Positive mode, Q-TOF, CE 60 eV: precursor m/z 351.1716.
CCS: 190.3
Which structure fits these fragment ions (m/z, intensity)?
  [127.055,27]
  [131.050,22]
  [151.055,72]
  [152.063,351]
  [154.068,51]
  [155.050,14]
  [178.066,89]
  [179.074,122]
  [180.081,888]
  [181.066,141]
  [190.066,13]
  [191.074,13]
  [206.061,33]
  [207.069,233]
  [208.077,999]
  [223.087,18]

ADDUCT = [M+H]+
FORMULA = C21H22N2O3
SMILES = CCOC1CC(C(=O)NC(c2cccnc2)c2cc3ccccc3o2)C1
